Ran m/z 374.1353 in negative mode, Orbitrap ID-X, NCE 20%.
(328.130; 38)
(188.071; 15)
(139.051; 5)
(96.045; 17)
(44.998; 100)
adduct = [M+HCOO]-
formula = C17H19N3O4
precursor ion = C18H20N3O6-
fragments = 328.130 C17H18N3O4-; 188.071 C11H10NO2-; 96.045 C5H6NO-
rdbe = 10
smiles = COc1cccc(N2CC(NC(=O)NCc3ccco3)CC2=O)c1
